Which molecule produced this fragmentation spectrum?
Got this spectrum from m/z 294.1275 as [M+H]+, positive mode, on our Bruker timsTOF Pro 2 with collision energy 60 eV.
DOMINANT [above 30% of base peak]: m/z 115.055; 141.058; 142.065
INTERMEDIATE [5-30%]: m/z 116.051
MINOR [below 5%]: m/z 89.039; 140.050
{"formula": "C14H19N3O2S", "smiles": "CN(C)S(=O)(=O)CCNCc1cccc2cccnc12"}
